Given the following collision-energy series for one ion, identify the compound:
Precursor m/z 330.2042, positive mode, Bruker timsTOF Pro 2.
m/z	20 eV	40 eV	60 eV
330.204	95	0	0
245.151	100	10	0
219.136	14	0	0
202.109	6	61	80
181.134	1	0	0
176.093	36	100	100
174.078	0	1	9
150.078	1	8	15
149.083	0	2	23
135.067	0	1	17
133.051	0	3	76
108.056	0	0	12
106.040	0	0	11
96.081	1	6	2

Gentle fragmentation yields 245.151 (C12H17N6+) as the main ion, while stronger fragmentation makes 176.093 (C8H10N5+) the main ion.
Adduct	[M+H]+
Fragments	245.151 C12H17N6+; 219.136 C10H15N6+; 202.109 C10H12N5+; 176.093 C8H10N5+; 150.078 C6H8N5+; 135.067 C6H7N4+; 133.051 C6H5N4+
Formula	C16H23N7O
Smiles	C1CC1NC(=O)C(C)N1CCN(c2ncnc3c2ncn3C)CC1
